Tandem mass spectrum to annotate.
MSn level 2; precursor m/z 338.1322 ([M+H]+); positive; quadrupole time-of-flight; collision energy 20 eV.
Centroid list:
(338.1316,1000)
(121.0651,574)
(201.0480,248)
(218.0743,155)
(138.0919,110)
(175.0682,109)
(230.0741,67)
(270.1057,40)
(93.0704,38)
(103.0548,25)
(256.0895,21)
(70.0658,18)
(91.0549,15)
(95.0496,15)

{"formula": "C16H17F2N3O3", "groups": "urea; pyridine; pyrrolidine; furan", "name": "N-[6-(2,2-difluoroethoxy)pyridin-2-yl]-2-(furan-2-yl)pyrrolidine-1-carboxamide", "smiles": "O=C(Nc1cccc(OCC(F)F)n1)N1CCCC1c1ccco1"}
